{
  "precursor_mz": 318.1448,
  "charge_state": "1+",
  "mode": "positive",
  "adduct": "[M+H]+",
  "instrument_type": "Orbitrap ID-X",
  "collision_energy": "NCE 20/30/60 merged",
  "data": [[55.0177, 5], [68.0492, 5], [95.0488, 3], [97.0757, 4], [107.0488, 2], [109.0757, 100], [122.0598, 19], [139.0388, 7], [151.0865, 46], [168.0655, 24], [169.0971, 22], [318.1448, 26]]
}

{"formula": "C16H19N3O4", "groups": "carboxylic acid; amide; furan; pyrazole", "smiles": "Cc1nn(C)cc1CCC(=O)N1CCc2occc2C1C(=O)O"}
